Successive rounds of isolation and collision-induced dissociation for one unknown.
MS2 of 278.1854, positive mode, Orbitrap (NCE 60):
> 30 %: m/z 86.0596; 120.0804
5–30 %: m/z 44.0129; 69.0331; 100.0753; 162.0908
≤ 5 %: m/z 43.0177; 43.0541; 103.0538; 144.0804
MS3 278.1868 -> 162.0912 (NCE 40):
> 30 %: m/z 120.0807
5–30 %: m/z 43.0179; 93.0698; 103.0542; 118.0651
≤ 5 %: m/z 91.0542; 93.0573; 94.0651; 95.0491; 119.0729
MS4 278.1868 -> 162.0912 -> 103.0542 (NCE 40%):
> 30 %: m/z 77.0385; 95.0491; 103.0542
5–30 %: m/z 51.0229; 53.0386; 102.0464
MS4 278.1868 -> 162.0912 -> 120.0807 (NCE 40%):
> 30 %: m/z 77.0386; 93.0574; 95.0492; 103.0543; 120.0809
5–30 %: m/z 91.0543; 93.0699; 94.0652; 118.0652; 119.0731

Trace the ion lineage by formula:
C15H24N3O2+ -(C5H12N2O)-> C10H12NO+ -(C2H5NO)-> C8H7+
C15H24N3O2+ -(C5H12N2O)-> C10H12NO+ -(C2H2O)-> C8H10N+
Adduct	[M+H]+
Formula	C15H23N3O2
Smiles	CNCCCC(=O)NC(C)c1cccc(NC(C)=O)c1
